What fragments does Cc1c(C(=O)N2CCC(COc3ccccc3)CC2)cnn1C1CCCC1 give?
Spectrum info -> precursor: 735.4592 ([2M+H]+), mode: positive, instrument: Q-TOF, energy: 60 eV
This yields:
- ABUNDANT [>30%]: 177.1031 368.2343
- LESS ABUNDANT [5-30%]: 109.0405 192.1393 300.1713
- LOW ABUNDANCE [<5%]: 218.1181
